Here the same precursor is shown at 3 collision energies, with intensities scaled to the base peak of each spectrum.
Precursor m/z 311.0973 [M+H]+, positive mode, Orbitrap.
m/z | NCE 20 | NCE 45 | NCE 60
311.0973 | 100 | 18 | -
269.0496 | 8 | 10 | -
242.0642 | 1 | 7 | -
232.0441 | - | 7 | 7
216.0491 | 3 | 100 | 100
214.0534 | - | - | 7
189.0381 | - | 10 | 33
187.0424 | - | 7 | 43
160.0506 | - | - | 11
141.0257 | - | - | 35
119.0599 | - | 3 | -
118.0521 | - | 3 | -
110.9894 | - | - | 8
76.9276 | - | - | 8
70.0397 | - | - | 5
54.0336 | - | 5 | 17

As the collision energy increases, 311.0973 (C11H10F3N8+) gives way to 216.0491 (C7H5F3N5+) as the dominant ion.
Question: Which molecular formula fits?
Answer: C11H9F3N8
Question: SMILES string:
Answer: FC(F)(F)c1nnc2ccc(N3CC(n4nccn4)C3)nn12
